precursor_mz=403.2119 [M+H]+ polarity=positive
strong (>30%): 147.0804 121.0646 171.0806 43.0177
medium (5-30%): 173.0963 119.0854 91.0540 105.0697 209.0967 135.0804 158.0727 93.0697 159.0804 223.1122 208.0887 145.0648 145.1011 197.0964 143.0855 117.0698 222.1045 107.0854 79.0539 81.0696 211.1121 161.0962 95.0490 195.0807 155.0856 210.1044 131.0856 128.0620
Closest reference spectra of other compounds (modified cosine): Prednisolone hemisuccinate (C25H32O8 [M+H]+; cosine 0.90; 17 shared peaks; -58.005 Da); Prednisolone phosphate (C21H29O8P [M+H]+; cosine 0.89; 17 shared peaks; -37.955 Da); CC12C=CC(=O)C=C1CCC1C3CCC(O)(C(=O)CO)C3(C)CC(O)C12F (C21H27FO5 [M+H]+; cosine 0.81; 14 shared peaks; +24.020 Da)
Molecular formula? C23H30O6
Parent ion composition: C23H31O6+
Assign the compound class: Steroids and steroid derivatives / Pregnane steroids
Structural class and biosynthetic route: Terpenoids / Steroids / Pregnane steroids
What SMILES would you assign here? CC(=O)OCC(=O)C1(O)CCC2C3CCC4=CC(=O)C=CC4(C)C3C(O)CC21C
Identify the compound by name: prednisolone acetate
Instrument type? Orbitrap ID-X
Collision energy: NCE 60%
